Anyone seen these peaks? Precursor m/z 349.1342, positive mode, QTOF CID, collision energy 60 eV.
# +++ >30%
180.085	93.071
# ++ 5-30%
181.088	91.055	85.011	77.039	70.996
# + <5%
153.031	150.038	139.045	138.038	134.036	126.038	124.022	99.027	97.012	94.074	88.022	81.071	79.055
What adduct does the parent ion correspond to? [M+H]+. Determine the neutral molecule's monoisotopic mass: 348.1256. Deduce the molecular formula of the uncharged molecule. C16H20N4O3S. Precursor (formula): C16H21N4O3S+. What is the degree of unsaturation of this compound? 9. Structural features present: carboxylic acid, amide, pyrazole, thiazole. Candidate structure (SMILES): CC(NC(=O)c1c(C(=O)O)cnn1C)c1nc2c(s1)CCCCC2.
